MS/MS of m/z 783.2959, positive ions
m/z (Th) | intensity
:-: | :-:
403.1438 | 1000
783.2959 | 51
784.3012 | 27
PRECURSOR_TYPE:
[2M+Na]+
Neutral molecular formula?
C22H21FN2O3
Which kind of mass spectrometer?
Bruker timsTOF Pro 2
Energy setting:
20 eV
CCS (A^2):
265.1
